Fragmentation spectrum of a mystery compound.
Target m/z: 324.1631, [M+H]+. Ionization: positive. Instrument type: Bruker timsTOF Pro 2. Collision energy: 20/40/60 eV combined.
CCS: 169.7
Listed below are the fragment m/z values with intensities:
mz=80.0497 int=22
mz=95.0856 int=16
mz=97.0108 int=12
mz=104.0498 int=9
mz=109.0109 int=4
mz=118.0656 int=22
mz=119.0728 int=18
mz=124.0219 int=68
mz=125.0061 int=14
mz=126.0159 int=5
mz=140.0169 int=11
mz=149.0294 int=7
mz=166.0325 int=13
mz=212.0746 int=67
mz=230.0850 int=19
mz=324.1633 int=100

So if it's [M+H]+, the molecule itself is 324.1631 - 1.0073 = 323.1558 Da.
Within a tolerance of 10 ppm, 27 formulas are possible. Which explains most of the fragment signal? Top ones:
C17H25NO3S +1.0 ppm, 93%
C11H26N5O2PS +4.1 ppm, 70%
C10H22FN7O2S +5.7 ppm, 78%
C13H21N7OS +9.3 ppm, 66%
The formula C17H25NO3S best accounts for the observed fragments, at +1.0 ppm and RDBE 6.
Interpretation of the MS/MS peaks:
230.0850 C10H16NO3S+, loss of C7H10
212.0746 C10H14NO2S+, loss of C7H12O
166.0325 C8H8NOS+, loss of C9H18O2
125.0061 C6H5OS+, loss of C11H21NO2
124.0219 C6H6NS+, loss of C11H20O3
119.0728 C8H9N+, loss of C9H17O3S
118.0656 C8H8N+, loss of C9H18O3S
95.0856 C7H11+, loss of C10H15NO3S
80.0497 C5H6N+, loss of C12H20O3S
Which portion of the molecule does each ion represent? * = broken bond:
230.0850 *OCCN(*)c1ccccc1S(=O)(=O)CC
95.0856 *CC1(C*)CCCC1
Result: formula C17H25NO3S, SMILES CCS(=O)(=O)c1ccccc1N1CCOCC2(CCCC2)C1
